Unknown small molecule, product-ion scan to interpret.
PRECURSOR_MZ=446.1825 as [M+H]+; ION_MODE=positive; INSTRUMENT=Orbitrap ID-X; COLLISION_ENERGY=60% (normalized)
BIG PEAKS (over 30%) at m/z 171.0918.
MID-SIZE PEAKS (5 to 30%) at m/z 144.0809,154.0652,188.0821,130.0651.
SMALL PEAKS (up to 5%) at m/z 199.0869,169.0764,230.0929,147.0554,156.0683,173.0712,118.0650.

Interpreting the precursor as [M+H]+ gives M = 446.1825 - 1.0073, i.e. 445.1752 Da.
Filtering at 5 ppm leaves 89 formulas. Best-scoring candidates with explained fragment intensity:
C24H23N5O4 +0.5 ppm, 100%
C16H27N7O6S +2.0 ppm, 100%
C21H24FN5O5 -2.1 ppm, 100%
Candidate C24H23N5O4 preferred (+0.5 ppm, RDBE 16); candidates such as C16H27N7O6S achieve the same coverage only with more heteroatom kinds.
Taking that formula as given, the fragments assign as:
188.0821 C10H10N3O+, loss of C14H14N2O3
171.0918 C11H11N2+, loss of C13H13N3O4
154.0652 C11H8N+, loss of C13H16N4O4
144.0809 C10H10N+, loss of C14H14N4O4
130.0651 C9H8N+, loss of C15H16N4O4
Each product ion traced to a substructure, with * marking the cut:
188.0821 *NC(C)c1nc2ccccc2c(=O)n1*
What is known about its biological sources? Aspergillus fumigatus
Here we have Fumiquinazoline a, C24H23N5O4, whose SMILES is CC1NC2N(C1=O)c1ccccc1C2(O)CC1C(=O)NC(C)c2nc3ccccc3c(=O)n21.
